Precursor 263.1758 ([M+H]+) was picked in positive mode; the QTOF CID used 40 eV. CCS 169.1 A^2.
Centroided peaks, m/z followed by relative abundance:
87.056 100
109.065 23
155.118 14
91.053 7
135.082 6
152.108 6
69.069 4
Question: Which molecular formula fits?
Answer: C15H22N2O2
Question: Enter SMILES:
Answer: Cc1cccc(OCCNC(=O)NC2CCCC2)c1
